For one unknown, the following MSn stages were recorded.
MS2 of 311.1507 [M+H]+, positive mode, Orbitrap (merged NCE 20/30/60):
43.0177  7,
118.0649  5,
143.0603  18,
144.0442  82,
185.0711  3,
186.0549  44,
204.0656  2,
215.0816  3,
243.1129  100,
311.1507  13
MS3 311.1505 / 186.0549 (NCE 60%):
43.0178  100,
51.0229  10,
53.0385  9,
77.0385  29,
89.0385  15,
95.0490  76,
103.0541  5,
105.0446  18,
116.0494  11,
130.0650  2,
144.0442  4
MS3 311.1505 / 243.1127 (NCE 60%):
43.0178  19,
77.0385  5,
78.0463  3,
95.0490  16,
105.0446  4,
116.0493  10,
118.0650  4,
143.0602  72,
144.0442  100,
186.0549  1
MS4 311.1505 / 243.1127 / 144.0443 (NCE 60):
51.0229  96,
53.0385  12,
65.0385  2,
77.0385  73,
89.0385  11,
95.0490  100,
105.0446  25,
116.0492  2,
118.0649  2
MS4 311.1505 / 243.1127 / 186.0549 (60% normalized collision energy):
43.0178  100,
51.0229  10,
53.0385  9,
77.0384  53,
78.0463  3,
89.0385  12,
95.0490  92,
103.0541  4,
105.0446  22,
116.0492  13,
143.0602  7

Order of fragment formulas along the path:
C17H19N4O2+, minus C6H11N3 gives C11H8NO2+
C17H19N4O2+, minus C3H4N2 gives C14H15N2O2+, minus C5H9NO gives C9H6NO+
C17H19N4O2+, minus C3H4N2 gives C14H15N2O2+, minus C3H7N gives C11H8NO2+
Formula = C17H18N4O2
Smiles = Cc1onc(-c2ccccc2)c1C(=O)NCCCn1ccnc1
